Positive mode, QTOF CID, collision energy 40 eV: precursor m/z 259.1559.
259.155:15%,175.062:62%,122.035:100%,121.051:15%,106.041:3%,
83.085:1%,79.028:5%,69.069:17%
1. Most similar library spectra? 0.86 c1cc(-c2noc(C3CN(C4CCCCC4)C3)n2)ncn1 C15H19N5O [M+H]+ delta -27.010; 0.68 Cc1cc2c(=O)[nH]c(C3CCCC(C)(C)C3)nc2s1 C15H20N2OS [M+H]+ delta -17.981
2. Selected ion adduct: [M+H]+
3. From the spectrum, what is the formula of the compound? C14H18N4O
4. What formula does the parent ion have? C14H19N4O+
5. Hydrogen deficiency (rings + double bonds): 8
6. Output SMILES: CC(C)(C)C1CC(c2nc(-c3ccncn3)no2)C1
7. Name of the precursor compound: 4-[5-(3-tert-butylcyclobutyl)-1,2,4-oxadiazol-3-yl]pyrimidine
